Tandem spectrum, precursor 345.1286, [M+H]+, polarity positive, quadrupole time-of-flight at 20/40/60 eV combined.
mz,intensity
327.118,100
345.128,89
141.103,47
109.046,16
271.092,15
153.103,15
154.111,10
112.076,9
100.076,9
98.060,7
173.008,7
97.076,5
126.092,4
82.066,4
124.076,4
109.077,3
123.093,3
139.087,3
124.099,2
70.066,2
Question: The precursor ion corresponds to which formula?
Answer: C15H22FN2O4S+
Question: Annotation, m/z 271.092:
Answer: C12H16FN2O2S+
Question: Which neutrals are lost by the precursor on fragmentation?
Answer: H2O (water) to 327.118, C3H6O2 (C3H6O2 (methyl acetate or propionic acid)) to 271.092
Question: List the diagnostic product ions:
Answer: 109.046 = fluorobenzyl, 100.076 = methylene-morpholinium
Question: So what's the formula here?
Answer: C15H21FN2O4S
Question: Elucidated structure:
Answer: Cc1cc(F)ccc1S(=O)(=O)N1CCN2CCOCC2(CO)C1
Question: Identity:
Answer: [8-(4-fluoro-2-methylbenzenesulfonyl)-octahydropyrazino[2,1-c][1,4]oxazin-9a-yl]methanol
